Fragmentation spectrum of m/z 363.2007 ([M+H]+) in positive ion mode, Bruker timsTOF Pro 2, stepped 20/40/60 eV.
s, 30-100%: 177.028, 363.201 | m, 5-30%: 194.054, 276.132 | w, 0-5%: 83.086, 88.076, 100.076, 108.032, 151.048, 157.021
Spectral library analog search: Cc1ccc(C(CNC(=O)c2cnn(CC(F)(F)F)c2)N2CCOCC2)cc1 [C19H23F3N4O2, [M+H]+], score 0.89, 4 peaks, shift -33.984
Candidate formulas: C16H25F3N4O2 (+1.3 ppm), C20H33Cl2F (-2.5 ppm), C13H29F3N4O2S (-8.0 ppm), C11H23F5N8 (-8.7 ppm); 45 CHNOPSFCl formulas within 10 ppm
Formula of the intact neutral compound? C16H25F3N4O2
Determine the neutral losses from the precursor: C4H9NO (morpholine) to 276.132
Name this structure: N-[4-methyl-2-(morpholin-4-yl)pentyl]-1-(2,2,2-trifluoroethyl)-1H-pyrazole-4-carboxamide
Best-matching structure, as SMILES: CC(C)CC(CNC(=O)c1cnn(CC(F)(F)F)c1)N1CCOCC1
